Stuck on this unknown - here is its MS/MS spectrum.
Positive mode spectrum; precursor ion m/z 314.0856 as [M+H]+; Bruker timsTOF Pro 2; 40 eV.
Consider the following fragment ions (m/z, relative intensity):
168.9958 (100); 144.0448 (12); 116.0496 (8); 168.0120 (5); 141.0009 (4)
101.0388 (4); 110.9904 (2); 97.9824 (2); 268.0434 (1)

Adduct [M+H]+ -> M = 314.0856 - 1.0073 = 313.0783 Da
Taking C17H15NO3S from the 48 candidates at 10 ppm (+3.4 ppm error, RDBE 11).
What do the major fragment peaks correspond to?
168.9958 C7H5O3S+, loss of C10H11N
168.0120 C7H6NO2S+, loss of C10H10O
144.0448 C9H6NO+, loss of C8H10O2S
141.0009 C6H5O2S+, loss of C11H11NO
116.0496 C8H6N+, loss of C9H10O3S
Cleaved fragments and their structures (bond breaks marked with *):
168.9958 *C(=O)c1ccc(C(=O)OC)s1
144.0448 *C(=O)N(*)c1cccc(C#C)c1
141.0009 *c1ccc(C(=O)OC)s1
116.0496 *N(*)c1cccc(C#C)c1
Verdict: C#Cc1cccc(N(CC)C(=O)c2ccc(C(=O)OC)s2)c1 (formula C17H15NO3S).
Some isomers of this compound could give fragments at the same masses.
